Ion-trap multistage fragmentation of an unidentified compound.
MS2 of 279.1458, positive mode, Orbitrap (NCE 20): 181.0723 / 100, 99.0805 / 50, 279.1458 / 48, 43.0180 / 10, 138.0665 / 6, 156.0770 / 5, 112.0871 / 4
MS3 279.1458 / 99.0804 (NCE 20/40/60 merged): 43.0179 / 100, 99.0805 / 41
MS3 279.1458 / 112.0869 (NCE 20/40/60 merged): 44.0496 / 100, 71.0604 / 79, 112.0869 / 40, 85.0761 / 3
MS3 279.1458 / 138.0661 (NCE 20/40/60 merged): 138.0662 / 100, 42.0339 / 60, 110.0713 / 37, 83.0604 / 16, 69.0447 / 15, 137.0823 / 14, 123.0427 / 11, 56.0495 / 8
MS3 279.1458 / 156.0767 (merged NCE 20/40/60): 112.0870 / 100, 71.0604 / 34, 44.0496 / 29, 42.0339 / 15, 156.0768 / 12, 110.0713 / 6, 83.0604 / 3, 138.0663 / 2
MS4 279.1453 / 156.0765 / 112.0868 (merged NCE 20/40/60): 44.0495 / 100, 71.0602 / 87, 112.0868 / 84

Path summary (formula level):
C13H19N4O3+, minus C7H8N4O2 gives C6H11O+
{"adduct": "[M+H]+", "formula": "C13H18N4O3", "name": "pentoxifylline", "smiles": "CC(=O)CCCCn1c(=O)c2c(ncn2C)n(C)c1=O"}
